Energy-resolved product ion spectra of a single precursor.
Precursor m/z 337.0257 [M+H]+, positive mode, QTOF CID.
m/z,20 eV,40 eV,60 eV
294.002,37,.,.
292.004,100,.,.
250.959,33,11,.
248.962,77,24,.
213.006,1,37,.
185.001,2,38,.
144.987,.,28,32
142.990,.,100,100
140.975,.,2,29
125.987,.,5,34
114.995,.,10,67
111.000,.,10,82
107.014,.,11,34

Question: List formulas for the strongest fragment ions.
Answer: 292.004 C10H11ClNO5S+, 248.962 C8H6ClO5S+, 185.001 C8H6ClO3+, 111.000 C6H4Cl+
Question: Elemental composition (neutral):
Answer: C11H13ClN2O6S
Question: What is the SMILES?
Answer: CN(CC(N)=O)S(=O)(=O)c1ccc(OCC(=O)O)c(Cl)c1
